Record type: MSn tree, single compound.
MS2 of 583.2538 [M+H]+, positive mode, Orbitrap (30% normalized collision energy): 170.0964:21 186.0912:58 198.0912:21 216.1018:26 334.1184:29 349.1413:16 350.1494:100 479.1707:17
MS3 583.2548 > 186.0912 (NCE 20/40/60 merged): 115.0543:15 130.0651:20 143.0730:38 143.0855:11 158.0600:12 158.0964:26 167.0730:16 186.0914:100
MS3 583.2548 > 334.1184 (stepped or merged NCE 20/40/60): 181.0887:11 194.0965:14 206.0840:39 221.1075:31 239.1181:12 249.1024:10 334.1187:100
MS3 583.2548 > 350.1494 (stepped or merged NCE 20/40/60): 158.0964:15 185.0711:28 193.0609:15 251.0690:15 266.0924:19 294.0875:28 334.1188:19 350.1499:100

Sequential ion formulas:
C33H35N4O6+ -(C21H23N3O5)-> C12H12NO+
C33H35N4O6+ -(C14H19NO3)-> C19H16N3O3+
C33H35N4O6+ -(C13H15NO3)-> C20H20N3O3+
1. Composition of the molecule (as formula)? C33H34N4O6
2. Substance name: Okaramine D
3. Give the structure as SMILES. COC1C2(O)C(=O)N3C=CC(C)(C)c4[nH]c5ccccc5c4C=C3C(=O)N2C23C(CO)C(C)(C)N2c2ccccc2C13O
